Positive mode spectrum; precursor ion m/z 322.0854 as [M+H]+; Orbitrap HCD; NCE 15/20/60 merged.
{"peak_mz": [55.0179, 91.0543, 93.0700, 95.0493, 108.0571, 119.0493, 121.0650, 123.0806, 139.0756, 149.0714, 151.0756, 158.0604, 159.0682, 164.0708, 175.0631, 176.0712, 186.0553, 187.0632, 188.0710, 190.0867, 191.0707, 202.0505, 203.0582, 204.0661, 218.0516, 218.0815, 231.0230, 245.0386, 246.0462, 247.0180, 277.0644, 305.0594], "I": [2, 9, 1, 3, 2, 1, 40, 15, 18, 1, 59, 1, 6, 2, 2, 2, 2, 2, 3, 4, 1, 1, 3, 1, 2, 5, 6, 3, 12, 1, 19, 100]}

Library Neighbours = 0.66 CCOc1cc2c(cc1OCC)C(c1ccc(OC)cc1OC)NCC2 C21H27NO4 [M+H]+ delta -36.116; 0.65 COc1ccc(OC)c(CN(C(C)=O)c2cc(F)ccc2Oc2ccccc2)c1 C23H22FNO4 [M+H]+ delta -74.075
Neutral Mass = 321.0783
Candidate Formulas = C17H12ClN5 (0.0 ppm), C14H15N3O4S (-0.6 ppm), C22H11NO2 (-2.7 ppm), C10H18ClF2NO6 (-3.0 ppm); 38 CHNOPSFCl formulas within 5 ppm
Formula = C14H15N3O4S
Fragments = 305.0594 C14H13N2O4S+; 277.0644 C13H13N2O3S+; 246.0462 C12H10N2O2S+; 139.0756 C8H11O2+; 121.0650 C8H9O+
Class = Pyrimidines and pyrimidine derivatives
Groups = amide, methoxy, benzene ring, pyrimidine
Smiles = COc1ccc(OC)c(-c2cc(=O)[nH]c(=S)n2CC(N)=O)c1
